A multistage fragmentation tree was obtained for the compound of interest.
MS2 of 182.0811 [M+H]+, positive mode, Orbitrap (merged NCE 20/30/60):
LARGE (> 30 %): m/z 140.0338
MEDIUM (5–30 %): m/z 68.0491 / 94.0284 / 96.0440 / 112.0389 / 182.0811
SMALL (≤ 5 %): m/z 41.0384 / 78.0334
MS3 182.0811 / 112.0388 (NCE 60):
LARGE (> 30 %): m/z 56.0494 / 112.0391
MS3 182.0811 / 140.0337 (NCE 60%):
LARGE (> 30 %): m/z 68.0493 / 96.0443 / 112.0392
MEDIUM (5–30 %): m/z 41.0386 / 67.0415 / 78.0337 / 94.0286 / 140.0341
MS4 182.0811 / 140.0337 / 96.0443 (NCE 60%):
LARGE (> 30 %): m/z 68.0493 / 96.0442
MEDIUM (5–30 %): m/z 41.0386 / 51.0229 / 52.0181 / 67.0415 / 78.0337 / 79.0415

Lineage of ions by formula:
C9H12NO3+, minus C4H6O gives C5H6NO2+
C9H12NO3+, minus C3H6 gives C6H6NO3+, minus CO2 gives C5H6NO+
{"formula": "C9H11NO3", "name": "5-Isopropoxynicotinic acid", "smiles": "CC(C)Oc1cncc(C(=O)O)c1"}
